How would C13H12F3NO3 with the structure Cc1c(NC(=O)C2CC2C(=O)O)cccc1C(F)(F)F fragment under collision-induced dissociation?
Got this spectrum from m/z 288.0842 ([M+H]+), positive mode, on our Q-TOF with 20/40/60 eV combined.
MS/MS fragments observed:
{"x": [109.0453,127.0362,130.0661,159.0421,174.0532,194.0782,198.0533,200.0686,202.0483,214.0485,214.0848,224.0688,227.0560,242.0798,270.0744,288.0847], "int": [19,7,9,27,23,7,9,23,21,7,17,6,11,41,100,14], "assignment": ["","","","C8H6F3+","C8H7F3N+","","C10H7F3N+","C10H9F3N+","C9H7F3NO+","C10H7F3NO+","C11H11F3N+","C12H9F3N+","C11H8F3NO+","C12H11F3NO+","C13H11F3NO2+","C13H13F3NO3+"]}
CCS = 164.5
